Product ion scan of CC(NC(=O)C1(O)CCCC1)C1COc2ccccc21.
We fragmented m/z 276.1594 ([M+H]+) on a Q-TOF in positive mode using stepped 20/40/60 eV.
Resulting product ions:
strong (>30%):
91.0542, 147.0811
medium (5-30%):
258.1491, 164.1073, 119.0860, 95.0494, 107.0494, 276.1594
weak (<5%):
190.0860, 132.0573, 67.0542, 77.0385
Collision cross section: 159.1
